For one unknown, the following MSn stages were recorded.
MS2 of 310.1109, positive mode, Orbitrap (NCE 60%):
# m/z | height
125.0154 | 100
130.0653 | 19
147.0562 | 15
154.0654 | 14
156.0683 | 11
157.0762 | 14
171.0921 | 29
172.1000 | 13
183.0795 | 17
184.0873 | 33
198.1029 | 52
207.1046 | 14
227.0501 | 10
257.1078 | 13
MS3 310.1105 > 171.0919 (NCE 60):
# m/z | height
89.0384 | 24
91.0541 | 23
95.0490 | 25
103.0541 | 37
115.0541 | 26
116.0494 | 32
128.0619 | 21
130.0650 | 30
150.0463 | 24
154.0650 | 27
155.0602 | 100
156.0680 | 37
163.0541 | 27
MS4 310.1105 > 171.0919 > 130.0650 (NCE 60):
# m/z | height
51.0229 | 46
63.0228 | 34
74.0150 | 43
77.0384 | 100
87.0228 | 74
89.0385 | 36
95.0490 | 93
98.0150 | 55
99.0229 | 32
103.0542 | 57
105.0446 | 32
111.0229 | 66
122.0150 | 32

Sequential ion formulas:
C18H17ClN3+ -(C7H6ClN)-> C11H11N2+ -(C2H3N)-> C9H8N+
ADDUCT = [M+H]+
FORMULA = C18H16ClN3
SMILES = Cc1cc2n(n1)C(c1ccc(Cl)cc1)Nc1c(C)cccc1-2
NAME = 5-(4-chlorophenyl)-2,7-dimethyl-5,6-dihydropyrazolo[1,5-c]quinazoline
